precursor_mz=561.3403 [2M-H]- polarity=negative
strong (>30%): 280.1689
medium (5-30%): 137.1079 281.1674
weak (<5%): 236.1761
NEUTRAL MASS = 281.1739
FORMULA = C14H23N3O3
FRAGMENTS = 137.1079 C8H13N2-
SMILES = Cc1c(C(=O)NC(C(=O)O)C(C)C)cnn1CC(C)C
INSTRUMENT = Bruker timsTOF Pro 2
COLLISION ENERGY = 20/40/60 eV combined
CCS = 242.6
